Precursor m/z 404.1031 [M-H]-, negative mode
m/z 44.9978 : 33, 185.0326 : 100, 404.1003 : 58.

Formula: C20H15F4N3O2. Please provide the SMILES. C(n1ccc2cc(F)ccc21)C(C)(O)C(=O)Nc1ccc(C#N)c(C(F)(F)F)c1. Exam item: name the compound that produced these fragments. (R)-UT-155. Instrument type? Orbitrap ID-X. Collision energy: NCE 20/30/60 merged.
